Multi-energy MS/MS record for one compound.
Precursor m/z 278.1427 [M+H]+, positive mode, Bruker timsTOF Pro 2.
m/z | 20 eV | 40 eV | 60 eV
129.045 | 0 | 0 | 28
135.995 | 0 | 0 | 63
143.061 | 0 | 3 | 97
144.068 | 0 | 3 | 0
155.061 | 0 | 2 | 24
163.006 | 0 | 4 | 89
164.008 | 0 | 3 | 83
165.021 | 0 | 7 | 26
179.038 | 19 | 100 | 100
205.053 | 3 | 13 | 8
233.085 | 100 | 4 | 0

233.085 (C13H14ClN2+) dominates at low energy and 179.038 (C9H8ClN2+) at high energy.
1. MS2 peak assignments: 233.085 C13H14ClN2+; 205.053 C11H10ClN2+; 179.038 C9H8ClN2+; 165.021 C8H6ClN2+; 163.006 C8H4ClN2+; 155.061 C10H7N2+; 143.061 C9H7N2+; 135.995 C7H3ClN+
2. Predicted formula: C15H20ClN3
3. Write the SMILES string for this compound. C1CCC(N(C)C)CCN1c1ccc(C#N)c(Cl)c1
